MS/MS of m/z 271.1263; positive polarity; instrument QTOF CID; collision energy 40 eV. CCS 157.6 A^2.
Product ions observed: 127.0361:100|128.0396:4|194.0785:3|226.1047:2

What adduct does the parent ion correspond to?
[M+H]+
Neutral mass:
270.1180
Top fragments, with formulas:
194.0785 C11H10F2N+; 127.0361 C7H5F2+
Lost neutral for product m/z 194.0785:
C2H7NO2
Formula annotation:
C13H16F2N2O2
Does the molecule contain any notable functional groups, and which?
amide; methoxy; tertiary amine; benzene ring; pyrrolidine; aryl fluoride
Output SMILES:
N1(Cc2ccc(F)c(F)c2)CC(OC)CC1C(N)=O
Name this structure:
(2S,4S)-1-[(3,4-difluorophenyl)methyl]-4-methoxypyrrolidine-2-carboxamide
